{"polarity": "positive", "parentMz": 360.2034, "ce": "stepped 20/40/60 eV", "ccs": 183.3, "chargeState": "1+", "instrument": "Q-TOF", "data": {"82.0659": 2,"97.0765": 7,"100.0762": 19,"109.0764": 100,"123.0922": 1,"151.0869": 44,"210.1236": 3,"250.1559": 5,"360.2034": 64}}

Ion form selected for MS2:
[M+H]+
Exact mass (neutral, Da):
359.1957
Suggest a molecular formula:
C18H25N5O3
Fragmentation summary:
151.0869 C8H11N2O+, 109.0764 C6H9N2+, 100.0762 C5H10NO+
2D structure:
Cc1c(CCC(=O)N2CCOC(C)C2c2nc(C3CC3)no2)cnn1C
